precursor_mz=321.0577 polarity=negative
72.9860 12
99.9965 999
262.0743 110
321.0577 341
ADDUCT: [M-H]-
NEUTRAL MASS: 322.0655
FORMULA: C14H15ClN4OS
SMILES: O=C(Nc1nncs1)NC(c1ccc(Cl)cc1)C1CCC1
INSTRUMENT: Bruker timsTOF Pro 2
COLLISION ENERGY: 20 eV
CCS: 260.4
